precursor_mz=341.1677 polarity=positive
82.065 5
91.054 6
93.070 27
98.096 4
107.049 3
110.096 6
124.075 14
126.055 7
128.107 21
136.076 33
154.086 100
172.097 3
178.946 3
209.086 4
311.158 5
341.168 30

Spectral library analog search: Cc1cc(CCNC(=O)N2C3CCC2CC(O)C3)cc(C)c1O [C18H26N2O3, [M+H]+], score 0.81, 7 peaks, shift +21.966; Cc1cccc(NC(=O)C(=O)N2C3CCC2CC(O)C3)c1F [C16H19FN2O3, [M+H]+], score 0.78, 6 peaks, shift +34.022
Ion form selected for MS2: [M+H]+
Formulas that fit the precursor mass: C19H26ClFO2 (-0.3 ppm), C17H22F2N2O3 (+1.7 ppm), C22H25ClO (+3.0 ppm); 21 CHNOPSFCl formulas within 5 ppm
Elemental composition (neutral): C17H22F2N2O3
Write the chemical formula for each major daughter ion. 154.086 C8H12NO2+, 136.076 C8H10NO+, 128.107 C7H14NO+, 126.055 C6H8NO2+, 124.075 C7H10NO+, 110.096 C7H12N+, 93.070 C7H9+, 91.054 C7H7+
Which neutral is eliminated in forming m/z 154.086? C9H11F2NO
In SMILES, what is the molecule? CC(COc1ccc(F)cc1F)NC(=O)N1CCC2(CCO2)CC1
Which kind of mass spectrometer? Orbitrap ID-X
Which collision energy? 20% (normalized)
